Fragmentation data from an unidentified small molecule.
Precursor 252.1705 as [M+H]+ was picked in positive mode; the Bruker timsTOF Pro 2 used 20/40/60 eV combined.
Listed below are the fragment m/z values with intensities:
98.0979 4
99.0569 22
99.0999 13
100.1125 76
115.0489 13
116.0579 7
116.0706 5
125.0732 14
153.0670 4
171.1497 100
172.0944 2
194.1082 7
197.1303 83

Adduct [M+H]+ -> M = 252.1705 - 1.0073 = 251.1632 Da
Searched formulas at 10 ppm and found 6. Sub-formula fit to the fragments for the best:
C13H21N3O2 -0.6 ppm, 86%
C8H22ClN7 +2.8 ppm, 76%
C10H22FN3O3 -5.2 ppm, 83%
C11H26NO3P -7.2 ppm, 53%
C11H20F3N3 +9.1 ppm, 27%
The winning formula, C13H21N3O2, shows a -0.6 ppm deviation and RDBE 5.
With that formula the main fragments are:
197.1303 C10H17N2O2+, loss of C3H5N
171.1497 C9H19N2O+, loss of C4H3NO
153.0670 C7H9N2O2+, loss of C6H13N
125.0732 C6H9N2O+, loss of C7H13NO
116.0579 C4H8N2O2+, loss of C9H14N
115.0489 C4H7N2O2+, loss of C9H15N
100.1125 C6H14N+, loss of C7H8N2O2
99.0569 C4H7N2O+, loss of C9H15NO
98.0979 C6H12N+, loss of C7H10N2O2
Substructure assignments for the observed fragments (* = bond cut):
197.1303 *C(=O)NC(C)C(=O)N1CCCCC1C
171.1497 *NC(C)C(=O)N1CCCCC1C
153.0670 *C(=O)C(C)NC(=O)NCC#C
125.0732 *C(C)NC(=O)NCC#C
This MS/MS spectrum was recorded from C#CCNC(=O)NC(C)C(=O)N1CCCCC1C, which has the formula C13H21N3O2.
